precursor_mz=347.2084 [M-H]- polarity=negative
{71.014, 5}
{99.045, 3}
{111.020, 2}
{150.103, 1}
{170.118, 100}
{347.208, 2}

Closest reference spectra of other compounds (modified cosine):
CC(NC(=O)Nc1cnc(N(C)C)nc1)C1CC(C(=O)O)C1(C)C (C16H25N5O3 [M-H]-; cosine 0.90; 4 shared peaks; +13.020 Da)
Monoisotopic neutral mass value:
348.2161
Q: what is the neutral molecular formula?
C18H28N4O3
Q: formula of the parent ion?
C18H27N4O3-
Which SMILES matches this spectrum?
Cc1ccc(NC(=O)NC(C)C2CC(C(=O)O)C2(C)C)c(N(C)C)n1
Which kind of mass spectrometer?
Orbitrap ID-X, MSn scans merged into one pseudo-MS2
Which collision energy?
NCE 20/30/40/60 merged
